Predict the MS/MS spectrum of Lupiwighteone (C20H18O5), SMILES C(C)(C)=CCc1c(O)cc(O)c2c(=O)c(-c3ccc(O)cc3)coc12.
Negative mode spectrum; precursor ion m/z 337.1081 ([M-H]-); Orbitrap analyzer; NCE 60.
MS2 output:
strong (>30%): 282.0542 281.0463 253.0513 226.0641 225.0562
medium (5-30%): 237.0563 198.0689
